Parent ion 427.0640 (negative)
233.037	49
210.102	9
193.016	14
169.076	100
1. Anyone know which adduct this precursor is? [M-H]-
2. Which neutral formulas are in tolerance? C15H14F2N6O5S (-0.4 ppm), C20H17ClN4O3S (+0.7 ppm), C14H21O13P (-1.6 ppm); 167 CHNOPSFCl formulas within 5 ppm
3. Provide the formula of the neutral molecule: C20H17ClN4O3S
4. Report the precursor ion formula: C20H16ClN4O3S-
5. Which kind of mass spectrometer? Orbitrap ID-X
6. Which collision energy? NCE 30
